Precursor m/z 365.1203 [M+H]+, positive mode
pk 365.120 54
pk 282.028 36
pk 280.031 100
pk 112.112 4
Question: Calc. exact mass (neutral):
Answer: 364.1125
Question: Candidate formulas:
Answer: C17H21ClN4OS (+1.5 ppm), C12H26FO7PS (+2.6 ppm), C17H23F3OS2 (-3.3 ppm), C15H25O6PS (+5.7 ppm), C13H17N8O3P (-8.5 ppm); 119 CHNOPSFCl formulas within 10 ppm
Question: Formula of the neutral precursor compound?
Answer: C17H21ClN4OS
Question: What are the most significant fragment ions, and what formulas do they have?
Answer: 280.031 C12H11ClN3OS+; 112.112 C7H14N+
Question: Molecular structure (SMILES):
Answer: CC(Sc1nnc(-c2ccccc2Cl)n1C)C(=O)NC1CCCC1
Question: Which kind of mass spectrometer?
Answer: Bruker timsTOF Pro 2
Question: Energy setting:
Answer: 20 eV
Question: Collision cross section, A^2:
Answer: 189.1
